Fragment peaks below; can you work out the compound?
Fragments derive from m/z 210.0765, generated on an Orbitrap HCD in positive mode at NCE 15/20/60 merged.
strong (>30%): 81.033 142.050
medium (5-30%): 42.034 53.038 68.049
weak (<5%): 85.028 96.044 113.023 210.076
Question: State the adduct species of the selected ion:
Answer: [M+H]+
Question: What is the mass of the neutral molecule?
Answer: 209.0688
Question: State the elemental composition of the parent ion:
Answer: C10H12NO4+
Question: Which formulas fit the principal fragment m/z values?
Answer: 142.050 C6H8NO3+, 96.044 C5H6NO+, 85.028 C4H5O2+, 81.033 C5H5O+, 68.049 C4H6N+, 53.038 C4H5+, 42.034 C2H4N+
Question: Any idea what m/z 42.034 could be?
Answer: C2H4N+
Question: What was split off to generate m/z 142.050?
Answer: C4H4O
Question: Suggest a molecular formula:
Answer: C10H11NO4
Question: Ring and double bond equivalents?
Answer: 6
Question: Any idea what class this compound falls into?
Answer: Pyrrolidines
Question: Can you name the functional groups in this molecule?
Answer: carboxylic acid; lactam; furan
Question: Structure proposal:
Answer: O=C(O)C1CC(=O)N(Cc2ccco2)C1
